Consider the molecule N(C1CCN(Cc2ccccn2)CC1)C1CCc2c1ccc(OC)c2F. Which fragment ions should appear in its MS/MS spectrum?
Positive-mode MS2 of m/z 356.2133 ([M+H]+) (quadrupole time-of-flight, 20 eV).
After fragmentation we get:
MAJOR (30-100%): 165.0719; 192.1505 | MODERATE (5-30%): 175.1239 | MINOR (0-5%): 356.2138
CCS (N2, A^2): 184.5
